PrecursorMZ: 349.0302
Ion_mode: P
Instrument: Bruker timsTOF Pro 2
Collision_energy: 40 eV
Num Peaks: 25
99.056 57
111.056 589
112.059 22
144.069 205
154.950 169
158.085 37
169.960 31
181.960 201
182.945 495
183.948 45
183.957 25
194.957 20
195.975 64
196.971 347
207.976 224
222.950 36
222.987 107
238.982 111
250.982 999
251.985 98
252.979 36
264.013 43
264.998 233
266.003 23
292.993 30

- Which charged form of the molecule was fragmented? [M+H]+
- Which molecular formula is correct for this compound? C14H13BrN4O2
- Give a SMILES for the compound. c1(-c2nnc(CCCc3nc(C)no3)o2)ccc(Br)cc1
